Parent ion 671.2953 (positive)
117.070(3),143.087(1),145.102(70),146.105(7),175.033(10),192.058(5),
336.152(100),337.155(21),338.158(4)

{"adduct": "[2M+H]+", "neutral_mass": "335.1445", "formula": "C17H19F2N3O2", "fragments": "336.152 C17H20F2N3O2+, 192.058 C6H8F2N3O2+, 117.070 C9H9+", "groups": "amide; benzene ring; pyrazole", "smiles": "Cn1nc(C(=O)NCC2CCCc3ccccc32)cc1OC(F)F", "instrument": "Bruker timsTOF Pro 2", "collision_energy": "20/40/60 eV combined", "ccs": "254.5"}
